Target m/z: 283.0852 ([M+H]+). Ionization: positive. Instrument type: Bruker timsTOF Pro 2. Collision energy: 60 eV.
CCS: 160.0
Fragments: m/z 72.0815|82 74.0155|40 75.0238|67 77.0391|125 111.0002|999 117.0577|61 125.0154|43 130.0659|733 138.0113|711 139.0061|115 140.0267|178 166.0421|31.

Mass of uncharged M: 282.0771
Which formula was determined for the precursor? C13H16ClN2O3+
Annotate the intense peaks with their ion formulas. 140.0267 C7H7ClN+; 138.0113 C7H5ClN+; 130.0659 C9H8N+; 117.0577 C8H7N+; 111.0002 C6H4Cl+; 77.0391 C6H5+; 75.0238 C6H3+; 72.0815 C4H10N+
Give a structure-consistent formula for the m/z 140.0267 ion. C7H7ClN+
Assign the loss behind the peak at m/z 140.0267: C6H9NO3
Diagnostic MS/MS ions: 125.0154 = chlorobenzyl; 77.0391 = phenyl
Give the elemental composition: C13H15ClN2O3
IHD? 7
Contained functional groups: carboxylic acid, lactam, tertiary amine, benzene ring, aryl chloride
What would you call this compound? 2-{[1-(2-chlorophenyl)-2-oxopyrrolidin-3-yl](methyl)amino}acetic acid
Deduced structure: CN(CC(=O)O)C1CCN(c2ccccc2Cl)C1=O
